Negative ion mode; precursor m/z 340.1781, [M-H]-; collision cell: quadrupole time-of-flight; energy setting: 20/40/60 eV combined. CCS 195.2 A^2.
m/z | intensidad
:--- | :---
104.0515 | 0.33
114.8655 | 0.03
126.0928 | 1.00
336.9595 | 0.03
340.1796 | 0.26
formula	C18H23N5O2
rdbe	10
smiles	c1nc(NC(=O)C2CCCCC2)nn1CC(=O)NCc1ccccc1
name	N-{1-[(benzylcarbamoyl)methyl]-1H-1,2,4-triazol-3-yl}cyclohexanecarboxamide
